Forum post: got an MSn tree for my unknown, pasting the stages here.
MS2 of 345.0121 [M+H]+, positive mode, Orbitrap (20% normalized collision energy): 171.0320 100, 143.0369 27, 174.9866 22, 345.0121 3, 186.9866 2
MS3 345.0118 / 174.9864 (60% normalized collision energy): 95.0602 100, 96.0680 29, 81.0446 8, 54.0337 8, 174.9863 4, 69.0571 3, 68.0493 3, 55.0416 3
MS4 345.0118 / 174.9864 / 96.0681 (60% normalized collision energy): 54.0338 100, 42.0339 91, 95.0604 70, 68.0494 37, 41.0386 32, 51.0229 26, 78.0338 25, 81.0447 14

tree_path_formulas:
C12H15BrClN4O+, minus C7H7ClN2O gives C5H8BrN2+, minus Br gives C5H8N2+
FORMULA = C12H14BrClN4O
SMILES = Cc1nn(CC(=O)n2nc(C)c(Br)c2C)c(C)c1Cl
